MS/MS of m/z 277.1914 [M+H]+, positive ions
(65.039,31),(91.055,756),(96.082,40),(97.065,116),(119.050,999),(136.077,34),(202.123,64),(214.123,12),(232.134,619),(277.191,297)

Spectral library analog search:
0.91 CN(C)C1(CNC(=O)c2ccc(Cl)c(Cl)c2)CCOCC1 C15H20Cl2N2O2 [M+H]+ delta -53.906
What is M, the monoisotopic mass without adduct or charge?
276.1838
Which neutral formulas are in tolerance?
C16H24N2O2 (+1.3 ppm), C13H25FN2O3 (-2.9 ppm), C14H29O3P (-4.7 ppm); 7 CHNOPSFCl formulas within 10 ppm
Chemical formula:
C16H24N2O2
Top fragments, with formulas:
232.134 C14H18NO2+, 202.123 C13H16NO+, 136.077 C8H10NO+, 119.050 C8H7O+, 97.065 C6H9O+, 96.082 C6H10N+, 91.055 C7H7+, 65.039 C5H5+
Structure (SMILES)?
Cc1ccccc1C(=O)NCC1(N(C)C)CCOCC1
Which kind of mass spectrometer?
Bruker timsTOF Pro 2
Which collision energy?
20/40/60 eV combined
Collision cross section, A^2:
166.2
